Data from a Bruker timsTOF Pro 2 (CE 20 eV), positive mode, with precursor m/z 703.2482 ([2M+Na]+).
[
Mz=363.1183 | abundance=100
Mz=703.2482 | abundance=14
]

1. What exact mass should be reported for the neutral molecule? 340.1284
2. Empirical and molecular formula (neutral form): C16H16N6O3
3. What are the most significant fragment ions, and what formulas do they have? 363.1183 C16H16N6NaO3+
